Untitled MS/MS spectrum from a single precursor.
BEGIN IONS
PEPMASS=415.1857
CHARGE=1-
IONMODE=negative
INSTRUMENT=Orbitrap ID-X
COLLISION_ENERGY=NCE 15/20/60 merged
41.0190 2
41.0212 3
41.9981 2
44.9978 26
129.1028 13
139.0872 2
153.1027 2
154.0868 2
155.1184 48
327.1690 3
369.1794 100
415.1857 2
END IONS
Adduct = [M+HCOO]-
Neutral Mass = 370.1868
Precursor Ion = C20H26F3N2O4-
Fragments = 369.1794 C19H24F3N2O2-, 155.1184 C8H15N2O-, 129.1028 C6H13N2O-
Neutral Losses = CH2O2 (formic acid from the adduct) to 369.1794
Diagnostic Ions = 41.9981 = cyanate
Formula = C19H25F3N2O2
Rdbe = 7
Groups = amide, benzene ring, trifluoromethyl
Smiles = CCC(C)C(NC(C)=O)C(=O)NC1CC(c2ccc(C(F)(F)F)cc2)C1
